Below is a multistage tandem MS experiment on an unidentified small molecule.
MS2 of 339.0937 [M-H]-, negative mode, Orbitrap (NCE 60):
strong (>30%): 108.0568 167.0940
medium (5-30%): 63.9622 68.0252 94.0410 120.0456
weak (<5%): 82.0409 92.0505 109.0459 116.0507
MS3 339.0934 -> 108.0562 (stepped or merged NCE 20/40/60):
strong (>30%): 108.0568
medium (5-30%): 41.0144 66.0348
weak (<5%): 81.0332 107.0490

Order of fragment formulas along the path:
C14H16FN4O3S- -(C9H10FNO3S)-> C5H6N3-
Molecular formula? C14H17FN4O3S
Proposed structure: O=S(=O)(Cc1ccccc1F)NCC1CCC(c2ncn[nH]2)O1
